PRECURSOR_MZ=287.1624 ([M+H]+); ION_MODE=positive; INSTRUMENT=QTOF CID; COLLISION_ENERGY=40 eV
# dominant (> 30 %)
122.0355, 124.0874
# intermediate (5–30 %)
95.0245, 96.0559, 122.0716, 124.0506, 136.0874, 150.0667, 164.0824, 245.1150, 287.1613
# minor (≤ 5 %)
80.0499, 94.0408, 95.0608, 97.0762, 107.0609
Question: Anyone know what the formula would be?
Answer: C14H18N6O
Question: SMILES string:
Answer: CC1CNc2c(C(=O)N3CCCc4n[nH]cc43)cnn2C1
